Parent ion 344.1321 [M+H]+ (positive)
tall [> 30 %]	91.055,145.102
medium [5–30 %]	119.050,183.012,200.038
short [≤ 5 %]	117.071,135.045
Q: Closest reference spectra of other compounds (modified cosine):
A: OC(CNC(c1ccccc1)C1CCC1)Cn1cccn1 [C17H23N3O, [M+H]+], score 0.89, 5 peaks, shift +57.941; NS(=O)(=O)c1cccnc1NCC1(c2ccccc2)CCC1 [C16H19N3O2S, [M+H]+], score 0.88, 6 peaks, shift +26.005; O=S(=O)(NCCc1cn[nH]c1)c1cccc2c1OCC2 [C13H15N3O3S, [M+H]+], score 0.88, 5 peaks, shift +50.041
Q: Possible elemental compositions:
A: C16H22FNO4S (-1.6 ppm), C19H21NO3S (+1.8 ppm), C9H19F2N7O3S (+2.9 ppm), C14H22ClN5OS (+4.3 ppm); 63 CHNOPSFCl formulas within 10 ppm
Q: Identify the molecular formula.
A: C19H21NO3S
Q: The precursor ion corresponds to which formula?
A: C19H22NO3S+
Q: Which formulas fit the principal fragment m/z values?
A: 200.038 C8H10NO3S+, 183.012 C8H7O3S+, 145.102 C11H13+, 119.050 C8H7O+, 91.055 C7H7+
Q: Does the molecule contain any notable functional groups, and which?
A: sulfonamide, benzene ring
Q: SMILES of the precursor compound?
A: O=S(=O)(NCC1(c2ccccc2)CCC1)c1ccc2c(c1)CCO2
Q: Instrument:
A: Bruker timsTOF Pro 2
Q: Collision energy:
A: 20/40/60 eV combined
Q: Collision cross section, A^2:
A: 178.0
